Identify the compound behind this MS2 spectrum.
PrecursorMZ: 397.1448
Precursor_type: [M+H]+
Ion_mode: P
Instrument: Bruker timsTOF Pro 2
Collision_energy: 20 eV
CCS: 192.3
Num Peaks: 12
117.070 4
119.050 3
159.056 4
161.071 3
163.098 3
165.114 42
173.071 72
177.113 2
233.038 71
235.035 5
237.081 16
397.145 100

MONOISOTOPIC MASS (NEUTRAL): 396.1368
Proposed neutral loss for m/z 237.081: C9H8N2O
Give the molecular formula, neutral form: C19H20N6O2S
Predicted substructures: amide, aniline nitrogen, thioether, benzene ring, piperazine, pyrimidine
Structural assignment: c1(C)ccc(-c2nnc(SCC(=O)N3CCN(c4ncccn4)CC3)o2)cc1
